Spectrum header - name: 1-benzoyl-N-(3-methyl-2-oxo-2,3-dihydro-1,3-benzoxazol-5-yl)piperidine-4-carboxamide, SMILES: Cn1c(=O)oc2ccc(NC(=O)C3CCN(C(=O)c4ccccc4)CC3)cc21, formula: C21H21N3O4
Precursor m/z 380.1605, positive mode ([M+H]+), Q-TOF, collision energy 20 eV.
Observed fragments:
105.0338:52[C7H5O+] 188.1075:32[C12H14NO+] 215.0832:6[C12H11N2O2+] 216.1030:55[C13H14NO2+] 380.1614:100[C21H22N3O4+]
CCS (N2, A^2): 199.7
